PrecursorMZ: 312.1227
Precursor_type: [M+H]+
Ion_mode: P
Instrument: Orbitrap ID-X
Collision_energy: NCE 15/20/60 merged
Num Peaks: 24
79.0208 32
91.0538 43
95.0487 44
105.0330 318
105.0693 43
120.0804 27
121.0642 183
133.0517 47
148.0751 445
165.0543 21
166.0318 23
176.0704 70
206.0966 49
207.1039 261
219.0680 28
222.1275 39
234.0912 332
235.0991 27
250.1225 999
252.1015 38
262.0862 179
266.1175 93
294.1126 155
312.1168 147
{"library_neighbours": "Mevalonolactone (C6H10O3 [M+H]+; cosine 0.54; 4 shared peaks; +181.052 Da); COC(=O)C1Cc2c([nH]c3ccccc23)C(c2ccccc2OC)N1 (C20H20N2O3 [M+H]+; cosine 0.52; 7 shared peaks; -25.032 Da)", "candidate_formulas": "C8H15F2N7O4 (+0.2 ppm), C16H19F2NOS (-0.4 ppm), C18H17NO4 (-1.1 ppm), C13H18ClN5O2 (+1.7 ppm), C12H23Cl2N3O2 (-4.2 ppm); 24 CHNOPSFCl formulas within 5 ppm", "formula": "C18H17NO4", "smiles": "COC(=O)C(O)(c1ccccc1)C1C(=O)N(C)c2ccccc21"}
